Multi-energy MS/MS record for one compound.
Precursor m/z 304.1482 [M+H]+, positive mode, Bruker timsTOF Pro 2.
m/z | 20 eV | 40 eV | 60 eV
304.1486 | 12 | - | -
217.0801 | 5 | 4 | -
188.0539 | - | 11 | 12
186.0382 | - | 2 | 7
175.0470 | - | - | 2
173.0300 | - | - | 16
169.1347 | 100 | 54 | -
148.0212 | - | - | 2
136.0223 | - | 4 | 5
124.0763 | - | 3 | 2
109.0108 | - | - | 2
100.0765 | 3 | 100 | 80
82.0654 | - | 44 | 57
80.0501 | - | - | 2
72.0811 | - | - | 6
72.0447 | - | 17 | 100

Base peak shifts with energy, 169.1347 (C9H17N2O+) first, then 72.0447 (C3H6NO+) at the top of the ramp.
Determine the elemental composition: C16H21N3OS. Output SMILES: n1c(C2CCCN2CCC(=O)N(C)C)sc2ccccc12.
